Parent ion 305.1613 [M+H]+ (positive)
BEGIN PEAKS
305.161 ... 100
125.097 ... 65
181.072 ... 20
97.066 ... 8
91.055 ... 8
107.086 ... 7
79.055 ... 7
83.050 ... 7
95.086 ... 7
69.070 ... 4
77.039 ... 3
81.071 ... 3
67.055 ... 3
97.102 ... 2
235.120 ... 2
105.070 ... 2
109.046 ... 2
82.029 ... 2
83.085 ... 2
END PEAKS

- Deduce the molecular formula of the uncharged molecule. C15H20N4O3
- Parent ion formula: C15H21N4O3+
- Which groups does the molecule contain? nitrile, pyrimidine
- Candidate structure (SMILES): Cn1c(NC2C3CCOC3C2(C)C)c(C#N)c(=O)n(C)c1=O
- Instrument: Bruker timsTOF Pro 2
- CE: 20/40/60 eV combined
- Collision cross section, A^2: 168.1
